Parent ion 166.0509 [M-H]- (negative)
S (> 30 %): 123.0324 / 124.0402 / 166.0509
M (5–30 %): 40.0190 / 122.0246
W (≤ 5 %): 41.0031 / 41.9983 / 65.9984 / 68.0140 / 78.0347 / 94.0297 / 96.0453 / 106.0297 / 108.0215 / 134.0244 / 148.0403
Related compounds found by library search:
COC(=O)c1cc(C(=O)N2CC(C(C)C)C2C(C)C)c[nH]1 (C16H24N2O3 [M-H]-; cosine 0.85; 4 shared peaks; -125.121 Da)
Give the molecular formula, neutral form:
C8H9NO3
What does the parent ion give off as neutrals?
C2H2O (ketene) to 124.0402
What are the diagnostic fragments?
41.9983 = cyanate
Structure, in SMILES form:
CC(=O)Nc1ccc(O)c(O)c1
Identify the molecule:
3-Hydroxyacetaminophen
Instrument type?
Orbitrap ID-X, MSn scans merged into one pseudo-MS2
Energy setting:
stepped or merged NCE 20/30/40/60
